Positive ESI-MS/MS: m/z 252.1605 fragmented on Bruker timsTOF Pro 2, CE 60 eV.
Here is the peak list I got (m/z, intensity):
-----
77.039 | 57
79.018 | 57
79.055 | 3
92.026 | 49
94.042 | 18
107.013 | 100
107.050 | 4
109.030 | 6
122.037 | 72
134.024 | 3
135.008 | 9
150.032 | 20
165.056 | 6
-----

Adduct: [M+H]+
Formula: C14H21NO3
Smiles: COc1ccc(OC)c(C(=O)NC(C)C(C)C)c1
